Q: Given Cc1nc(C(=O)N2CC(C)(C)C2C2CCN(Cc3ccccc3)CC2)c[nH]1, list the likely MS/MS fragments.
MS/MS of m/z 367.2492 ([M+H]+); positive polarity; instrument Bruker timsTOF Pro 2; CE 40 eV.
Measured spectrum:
strong (>30%): 91.055 [C7H7+] 109.040 [C5H5N2O+]
medium (5-30%): 138.067 [C6H8N3O+] 199.087 [C12H11N2O+] 230.192 [C16H24N+] 242.191 [C17H24N+] 259.218 [C17H27N2+]
weak (<5%): 367.250 [C22H31N4O+]
